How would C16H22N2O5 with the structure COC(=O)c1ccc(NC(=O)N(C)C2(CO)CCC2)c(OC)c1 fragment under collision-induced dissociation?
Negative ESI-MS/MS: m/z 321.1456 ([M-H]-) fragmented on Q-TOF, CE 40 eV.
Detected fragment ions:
{"mz_array": [165.0434, 150.0199, 106.0303, 180.0675], "intensity_array": [100, 60, 28, 2], "label": ["C8H7NO3-", "", "C6H4NO-", "C9H10NO3-"]}
CCS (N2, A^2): 180.6
